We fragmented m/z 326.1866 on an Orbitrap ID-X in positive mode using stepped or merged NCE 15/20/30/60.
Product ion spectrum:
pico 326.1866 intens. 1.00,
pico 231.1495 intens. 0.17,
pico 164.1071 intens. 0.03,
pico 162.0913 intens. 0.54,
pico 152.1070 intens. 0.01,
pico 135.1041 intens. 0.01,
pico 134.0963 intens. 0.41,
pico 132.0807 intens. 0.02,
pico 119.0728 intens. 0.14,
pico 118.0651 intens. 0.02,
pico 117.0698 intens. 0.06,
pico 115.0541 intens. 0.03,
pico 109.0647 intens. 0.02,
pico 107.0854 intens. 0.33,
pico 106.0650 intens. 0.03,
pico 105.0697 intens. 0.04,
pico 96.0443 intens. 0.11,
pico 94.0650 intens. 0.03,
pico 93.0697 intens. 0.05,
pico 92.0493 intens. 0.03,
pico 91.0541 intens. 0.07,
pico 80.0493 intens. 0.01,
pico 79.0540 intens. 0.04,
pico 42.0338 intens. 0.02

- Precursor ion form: [M+H]+
- Empirical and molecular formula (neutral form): C19H23N3O2
- Which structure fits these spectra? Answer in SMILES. Cc1nc(C(C)C)ccc1C(=O)N1CCC(Oc2ccccn2)C1
